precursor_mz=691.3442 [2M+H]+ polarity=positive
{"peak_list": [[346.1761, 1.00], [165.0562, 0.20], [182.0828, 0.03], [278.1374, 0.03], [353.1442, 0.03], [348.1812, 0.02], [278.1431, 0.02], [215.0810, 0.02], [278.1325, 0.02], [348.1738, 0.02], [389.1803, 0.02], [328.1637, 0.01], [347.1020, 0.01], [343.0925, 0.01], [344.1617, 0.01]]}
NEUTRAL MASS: 345.1689
FORMULA: C18H23N3O4
FRAGMENTS: 346.1761 C18H24N3O4+; 278.1374 C15H20NO4+; 182.0828 C9H12NO3+; 165.0562 C9H9O3+
NAME: rac-N-[(1R,2R)-2-hydroxy-4-[(1H-imidazol-1-yl)methyl]cyclopentyl]-4-(hydroxymethyl)-2-methoxybenzamide
SMILES: COc1cc(CO)ccc1C(=O)NC1CC(Cn2ccnc2)CC1O
INSTRUMENT: Bruker timsTOF Pro 2
COLLISION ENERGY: 20/40/60 eV combined
CCS: 256.0
